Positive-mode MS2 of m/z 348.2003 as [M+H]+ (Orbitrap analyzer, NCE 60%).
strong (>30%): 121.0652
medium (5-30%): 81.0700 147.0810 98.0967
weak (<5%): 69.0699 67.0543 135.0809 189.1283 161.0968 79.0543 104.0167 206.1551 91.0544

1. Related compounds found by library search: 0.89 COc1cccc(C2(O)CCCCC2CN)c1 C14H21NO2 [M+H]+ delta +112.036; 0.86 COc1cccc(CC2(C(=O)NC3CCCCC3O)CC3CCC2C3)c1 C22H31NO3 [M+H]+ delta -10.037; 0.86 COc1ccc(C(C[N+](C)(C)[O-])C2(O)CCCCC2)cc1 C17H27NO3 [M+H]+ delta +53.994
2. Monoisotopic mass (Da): 347.1919
3. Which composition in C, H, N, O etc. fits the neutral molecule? C20H29NO2S
4. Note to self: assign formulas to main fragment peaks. 147.0810 C10H11O+; 121.0652 C8H9O+; 98.0967 C6H12N+; 81.0700 C6H9+; 69.0699 C5H9+
5. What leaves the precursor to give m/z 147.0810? C10H19NOS
6. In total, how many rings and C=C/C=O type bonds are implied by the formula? 7
7. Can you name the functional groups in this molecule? amide; methoxy; thioether; benzene ring
8. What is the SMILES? COc1ccc(C2CCCCN(C(=O)CSC3CCCC3)C2)cc1
